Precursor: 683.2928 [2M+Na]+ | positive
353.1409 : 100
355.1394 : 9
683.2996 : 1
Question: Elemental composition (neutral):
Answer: C17H22N4OS
Question: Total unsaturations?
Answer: 9
Question: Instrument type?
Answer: Bruker timsTOF Pro 2
Question: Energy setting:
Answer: 20/40/60 eV combined
Question: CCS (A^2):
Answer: 267.4
